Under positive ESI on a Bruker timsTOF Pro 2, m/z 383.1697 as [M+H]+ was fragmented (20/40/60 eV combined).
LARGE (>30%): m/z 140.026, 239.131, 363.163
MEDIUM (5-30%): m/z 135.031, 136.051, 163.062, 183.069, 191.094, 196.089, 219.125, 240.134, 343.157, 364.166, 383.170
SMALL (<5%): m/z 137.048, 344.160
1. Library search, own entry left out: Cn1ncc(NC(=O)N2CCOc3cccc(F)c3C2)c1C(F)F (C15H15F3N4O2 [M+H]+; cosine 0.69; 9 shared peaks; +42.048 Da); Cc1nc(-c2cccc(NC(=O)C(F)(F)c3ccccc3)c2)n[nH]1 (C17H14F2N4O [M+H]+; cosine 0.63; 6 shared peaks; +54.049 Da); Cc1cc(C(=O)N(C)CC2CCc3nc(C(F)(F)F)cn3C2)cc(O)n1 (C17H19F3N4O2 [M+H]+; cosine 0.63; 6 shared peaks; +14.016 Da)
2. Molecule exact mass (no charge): 382.1617
3. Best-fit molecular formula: C18H21F3N4O2
4. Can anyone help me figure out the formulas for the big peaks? 363.163 C18H21F2N4O2+, 343.157 C18H20FN4O2+
5. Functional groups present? urea; benzene ring; pyrazole; aryl fluoride
6. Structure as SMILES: CC(C)Cn1cc(NC(=O)N2CCOc3cc(F)ccc3C2)c(C(F)F)n1
